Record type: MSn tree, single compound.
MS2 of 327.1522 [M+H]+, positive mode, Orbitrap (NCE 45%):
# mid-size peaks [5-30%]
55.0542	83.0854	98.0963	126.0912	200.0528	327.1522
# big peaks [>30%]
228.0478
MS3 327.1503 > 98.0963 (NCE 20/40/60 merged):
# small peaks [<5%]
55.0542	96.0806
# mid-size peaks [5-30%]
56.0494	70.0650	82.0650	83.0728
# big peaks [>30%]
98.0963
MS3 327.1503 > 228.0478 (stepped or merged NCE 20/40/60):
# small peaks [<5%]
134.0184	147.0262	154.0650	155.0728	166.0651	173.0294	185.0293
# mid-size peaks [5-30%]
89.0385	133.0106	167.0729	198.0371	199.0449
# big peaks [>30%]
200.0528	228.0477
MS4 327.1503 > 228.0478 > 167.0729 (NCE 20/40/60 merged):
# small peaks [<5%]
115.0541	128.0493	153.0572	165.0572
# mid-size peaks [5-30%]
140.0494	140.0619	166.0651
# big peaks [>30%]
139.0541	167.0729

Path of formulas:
C19H23N2OS+ -(C13H11NOS)-> C6H12N+
C19H23N2OS+ -(C6H13N)-> C13H10NOS+ -(CHOS)-> C12H9N+
{"formula": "C19H22N2OS", "name": "1-[4-(2-CYCLOPROPYL-1,3-THIAZOL-4-YL)BENZOYL]AZEPANE", "smiles": "C1CC1c1nc(-c2ccc(C(=O)N3CCCCCC3)cc2)cs1"}
